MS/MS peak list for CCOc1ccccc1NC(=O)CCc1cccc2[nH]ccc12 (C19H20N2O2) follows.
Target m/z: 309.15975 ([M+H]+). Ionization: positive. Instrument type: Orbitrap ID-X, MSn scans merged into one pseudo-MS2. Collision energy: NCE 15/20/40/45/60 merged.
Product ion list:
65.03849 13 C5H5+
69.03337 10
77.03843 9 C6H5+
80.04933 11 C5H6N+
92.04938 8 C6H6N+
95.04897 12 C6H7O+
103.05404 11 C8H7+
109.05207 29 C6H7NO+
110.05984 27 C6H8NO+
130.06490 100 C9H8N+
138.09109 43 C8H12NO+
144.08055 8 C10H10N+
154.06493 4 C11H8N+
172.07561 60 C11H10NO+
188.07056 10
309.16026 11 C19H21N2O2+
